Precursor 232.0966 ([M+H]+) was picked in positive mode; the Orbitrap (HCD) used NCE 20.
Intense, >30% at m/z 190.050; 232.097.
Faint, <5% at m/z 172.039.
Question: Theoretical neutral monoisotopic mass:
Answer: 231.0895
Question: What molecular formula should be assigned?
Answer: C13H13NO3
Question: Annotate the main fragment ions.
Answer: 190.050 C10H8NO3+; 172.039 C10H6NO2+
Question: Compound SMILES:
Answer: CC(C)n1cc(C(=O)O)c2ccccc2c1=O
